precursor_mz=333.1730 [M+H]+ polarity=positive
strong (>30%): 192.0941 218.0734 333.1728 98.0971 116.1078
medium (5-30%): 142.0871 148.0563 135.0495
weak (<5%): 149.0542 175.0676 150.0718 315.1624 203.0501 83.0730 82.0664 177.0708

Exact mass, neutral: 332.1649. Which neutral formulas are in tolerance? C17H21FN4O2 (+2.6 ppm), C9H26ClFN8S (-5.0 ppm), C20H28S2 (+7.5 ppm), C12H19F3N8 (-8.3 ppm); 41 CHNOPSFCl formulas within 10 ppm. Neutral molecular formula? C17H21FN4O2. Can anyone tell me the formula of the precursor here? C17H22FN4O2+. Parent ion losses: H2O (water) to 315.1624. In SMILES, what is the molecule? CC(O)C1CCCN1C(=O)Nc1cc(-c2ccc(F)cc2)n(C)n1. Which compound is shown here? (2S)-N-[5-(4-fluorophenyl)-1-methyl-1H-pyrazol-3-yl]-2-(1-hydroxyethyl)pyrrolidine-1-carboxamide. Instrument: Bruker timsTOF Pro 2. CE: stepped 20/40/60 eV. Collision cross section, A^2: 180.5.
